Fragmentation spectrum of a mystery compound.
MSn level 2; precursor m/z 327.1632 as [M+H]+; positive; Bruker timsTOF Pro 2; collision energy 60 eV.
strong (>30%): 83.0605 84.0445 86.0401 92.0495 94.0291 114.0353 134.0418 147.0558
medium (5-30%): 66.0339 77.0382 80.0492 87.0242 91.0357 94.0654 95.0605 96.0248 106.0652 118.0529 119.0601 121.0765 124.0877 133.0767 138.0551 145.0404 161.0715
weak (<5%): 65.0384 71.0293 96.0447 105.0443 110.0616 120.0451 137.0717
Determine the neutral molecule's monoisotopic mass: 326.1554. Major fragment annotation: 147.0558 C8H7N2O+, 134.0418 C5H6F2NO+, 86.0401 C4H5FN+, 84.0445 C4H6NO+, 83.0605 C4H7N2+. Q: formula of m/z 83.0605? C4H7N2+. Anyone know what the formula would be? C15H20F2N4O2. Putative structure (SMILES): CN1C(=O)CCC(C(=O)N2CCC(F)(F)C2)C1c1ccnn1C.
